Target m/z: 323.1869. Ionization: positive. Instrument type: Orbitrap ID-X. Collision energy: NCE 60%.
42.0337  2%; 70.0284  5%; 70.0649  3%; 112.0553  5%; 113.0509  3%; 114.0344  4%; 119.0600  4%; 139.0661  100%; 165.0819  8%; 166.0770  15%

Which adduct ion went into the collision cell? [M+H]+
Neutral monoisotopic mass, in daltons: 322.1805
Write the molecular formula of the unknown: C16H23FN4O2
What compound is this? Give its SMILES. CC1(CNC(=O)N2CCN(c3ncccc3F)CC2)CCOC1
